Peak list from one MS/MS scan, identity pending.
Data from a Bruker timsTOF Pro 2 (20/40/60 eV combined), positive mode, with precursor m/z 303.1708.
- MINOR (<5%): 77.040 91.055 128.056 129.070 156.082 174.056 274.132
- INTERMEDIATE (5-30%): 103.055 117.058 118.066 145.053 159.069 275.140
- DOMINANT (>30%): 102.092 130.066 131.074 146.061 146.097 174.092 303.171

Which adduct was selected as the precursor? [M+H]+
Formula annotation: C17H22N2O3
Name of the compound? 2-(4-ethoxy-1H-indol-3-yl)-1-(3-ethoxyazetidin-1-yl)ethan-1-one
Can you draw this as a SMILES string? CCOc1cccc2[nH]cc(CC(=O)N3CC(OCC)C3)c12
